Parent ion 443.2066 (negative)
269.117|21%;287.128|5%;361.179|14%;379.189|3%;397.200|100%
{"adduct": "[M+HCOO]-", "formula": "C24H30O5", "rdbe": "10", "class": "Fatty alcohols", "groups": "carboxylic acid; alcohol; benzene ring; alkyne", "smiles": "CC#CCC(C)C(O)C=CC1C(O)CC2Oc3c(CCCC(=O)O)cccc3C21", "name": "beraprost", "instrument": "Orbitrap ID-X", "collision_energy": "NCE 20%"}
